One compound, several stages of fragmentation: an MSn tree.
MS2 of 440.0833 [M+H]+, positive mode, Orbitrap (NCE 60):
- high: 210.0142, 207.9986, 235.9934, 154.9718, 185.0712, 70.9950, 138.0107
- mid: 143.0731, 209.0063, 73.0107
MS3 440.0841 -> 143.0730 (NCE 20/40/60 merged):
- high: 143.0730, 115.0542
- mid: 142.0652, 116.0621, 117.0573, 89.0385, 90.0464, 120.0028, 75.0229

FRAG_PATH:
C22H19ClN3O3S+ -(C12H10ClN2O3S)-> C10H9N+
Which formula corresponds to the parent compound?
C22H18ClN3O3S
What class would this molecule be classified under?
Amino acids, peptides, and analogues
Annotated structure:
Cc1nc(-c2ccccc2Cl)sc1C(=O)NC(Cc1c[nH]c2ccccc12)C(=O)O
